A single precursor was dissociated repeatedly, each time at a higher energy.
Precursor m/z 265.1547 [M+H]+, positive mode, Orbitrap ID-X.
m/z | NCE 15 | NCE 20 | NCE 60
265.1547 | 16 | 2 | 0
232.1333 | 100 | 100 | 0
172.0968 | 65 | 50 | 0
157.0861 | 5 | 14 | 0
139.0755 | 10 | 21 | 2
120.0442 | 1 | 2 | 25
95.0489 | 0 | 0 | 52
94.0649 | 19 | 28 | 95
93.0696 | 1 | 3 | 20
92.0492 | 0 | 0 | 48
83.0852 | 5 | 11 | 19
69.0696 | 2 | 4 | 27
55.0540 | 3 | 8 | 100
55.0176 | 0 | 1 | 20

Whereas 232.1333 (C14H18NO2+) is the most intense fragment under gentle conditions, 55.0540 (C4H7+) prevails under harsh ones.
Assign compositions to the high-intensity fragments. 232.1333 C14H18NO2+; 172.0968 C8H14NO3+; 157.0861 C8H13O3+; 139.0755 C8H11O2+; 120.0442 C7H6NO+; 95.0489 C6H7O+; 94.0649 C6H8N+; 93.0696 C7H9+
Formula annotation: C14H20N2O3
Which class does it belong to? Benzene and substituted derivatives
Predicted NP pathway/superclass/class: Amino acids and Peptides; Small peptides; Dipeptides
Candidate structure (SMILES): O=C(CCCCCCC(=O)Nc1ccccc1)NO
Molecule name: Vorinostat
